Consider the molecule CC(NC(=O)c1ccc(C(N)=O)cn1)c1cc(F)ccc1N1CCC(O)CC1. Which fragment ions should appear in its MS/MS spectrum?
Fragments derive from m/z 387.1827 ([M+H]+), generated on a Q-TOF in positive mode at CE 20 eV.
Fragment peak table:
Intense, 30-100%: 387.1836; 222.1296 | Moderate, 5-30%: 192.0774; 204.1182 | Faint, 0-5%: 196.1147; 178.1042
